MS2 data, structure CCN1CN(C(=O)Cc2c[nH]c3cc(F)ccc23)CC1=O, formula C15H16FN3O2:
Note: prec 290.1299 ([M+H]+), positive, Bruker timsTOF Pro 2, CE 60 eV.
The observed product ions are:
strong (>30%): 148.0568 [C9H7FN+]
medium (5-30%): 101.0394 128.0503 146.0409 [C9H5FN+]
weak (<5%): 95.0296 121.0455 135.0482 [C8H6FN+]
